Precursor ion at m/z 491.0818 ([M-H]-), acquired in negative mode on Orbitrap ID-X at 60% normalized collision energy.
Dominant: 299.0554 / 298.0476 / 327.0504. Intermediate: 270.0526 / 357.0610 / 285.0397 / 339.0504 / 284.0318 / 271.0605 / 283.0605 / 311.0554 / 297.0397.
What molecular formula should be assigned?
C22H20O13
Can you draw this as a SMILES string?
Cc1c(C(=O)O)c(O)cc2c1C(=O)c1c(O)c(C3OC(CO)C(O)C(O)C3O)c(O)c(O)c1C2=O
Which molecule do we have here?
Carminic acid
